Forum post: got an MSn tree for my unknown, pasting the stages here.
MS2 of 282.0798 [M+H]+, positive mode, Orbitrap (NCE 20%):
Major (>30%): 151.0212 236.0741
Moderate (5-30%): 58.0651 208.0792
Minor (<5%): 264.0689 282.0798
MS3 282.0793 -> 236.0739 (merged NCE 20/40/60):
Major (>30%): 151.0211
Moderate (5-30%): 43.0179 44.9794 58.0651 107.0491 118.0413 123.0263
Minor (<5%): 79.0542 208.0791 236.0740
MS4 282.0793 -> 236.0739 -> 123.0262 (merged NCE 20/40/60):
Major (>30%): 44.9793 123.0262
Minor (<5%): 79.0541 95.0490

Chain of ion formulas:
C13H16NO4S+ -(CH2O2)-> C12H14NO2S+ -(C5H7NO2)-> C7H7S+
- Which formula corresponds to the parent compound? C13H15NO4S
- Any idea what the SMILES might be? CC(C)(NC(=O)C1CSc2ccccc2O1)C(=O)O
